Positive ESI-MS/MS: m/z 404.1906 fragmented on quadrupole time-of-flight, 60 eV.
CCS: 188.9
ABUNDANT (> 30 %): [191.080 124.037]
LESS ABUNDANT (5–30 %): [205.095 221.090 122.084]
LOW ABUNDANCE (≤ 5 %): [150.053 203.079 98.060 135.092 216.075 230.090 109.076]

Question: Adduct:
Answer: [M+H]+
Question: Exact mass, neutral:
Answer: 403.1831
Question: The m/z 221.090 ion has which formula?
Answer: C9H12F3N2O+
Question: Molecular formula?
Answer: C17H24F3N5O3
Question: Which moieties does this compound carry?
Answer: methoxy, tertiary amine, morpholine, pyrazole, trifluoromethyl
Question: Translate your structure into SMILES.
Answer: COCCc1nc(CN2CCOCC2c2c(C)nn(CC(F)(F)F)c2C)no1
